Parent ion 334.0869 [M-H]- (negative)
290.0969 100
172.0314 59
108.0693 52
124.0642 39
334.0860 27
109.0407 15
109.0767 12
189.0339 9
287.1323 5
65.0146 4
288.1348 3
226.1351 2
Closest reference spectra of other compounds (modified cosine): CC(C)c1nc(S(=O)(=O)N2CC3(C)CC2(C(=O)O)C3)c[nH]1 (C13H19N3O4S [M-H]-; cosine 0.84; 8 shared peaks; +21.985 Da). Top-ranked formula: C15H17N3O4S. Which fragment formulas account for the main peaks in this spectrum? 290.0969 C14H16N3O2S-, 172.0314 C6H8N2O2S-, 108.0693 C6H8N2-. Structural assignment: C1Cc2cccc(C(=O)O)c2N1S(=O)(=O)c1c[nH]c(C(C)C)n1. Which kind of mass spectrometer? Bruker timsTOF Pro 2. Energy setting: stepped 20/40/60 eV. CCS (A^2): 171.2.
